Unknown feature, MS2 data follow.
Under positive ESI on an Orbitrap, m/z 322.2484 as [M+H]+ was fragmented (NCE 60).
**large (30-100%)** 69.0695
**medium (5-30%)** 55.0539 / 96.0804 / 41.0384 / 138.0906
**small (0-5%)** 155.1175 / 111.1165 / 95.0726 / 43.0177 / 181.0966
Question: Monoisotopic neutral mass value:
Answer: 321.2416
Question: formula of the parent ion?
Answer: C18H32N3O2+
Question: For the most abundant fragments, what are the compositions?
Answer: 138.0906 C8H12NO+; 96.0804 C6H10N+; 69.0695 C5H9+; 55.0539 C4H7+; 41.0384 C3H5+
Question: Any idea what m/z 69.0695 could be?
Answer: C5H9+
Question: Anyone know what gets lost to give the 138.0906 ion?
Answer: C10H20N2O
Question: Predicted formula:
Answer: C18H31N3O2
Question: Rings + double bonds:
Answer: 5
Question: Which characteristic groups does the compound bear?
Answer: urea
Question: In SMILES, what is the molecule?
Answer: Cc1noc(C)c1C(C)CNC(=O)N(C)C1CCC(C)(C)CC1
